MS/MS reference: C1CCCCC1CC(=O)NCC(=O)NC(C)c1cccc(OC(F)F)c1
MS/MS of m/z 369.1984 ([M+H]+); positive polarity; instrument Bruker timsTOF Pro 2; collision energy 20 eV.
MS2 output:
75.0567:5 <C2H7N2O+>,
97.1021:4 <C7H13+>,
125.0972:19 <C8H13O+>,
154.1234:19 <C9H16NO+>,
171.0626:97 <C9H9F2O+>,
181.1342:3,
182.1186:100,
188.0895:28 <C9H12F2NO+>,
199.1450:11 <C10H19N2O2+>,
245.1111:55 <C11H15F2N2O2+>,
349.1938:4 <C19H26FN2O3+>,
369.1989:5 <C19H27F2N2O3+>
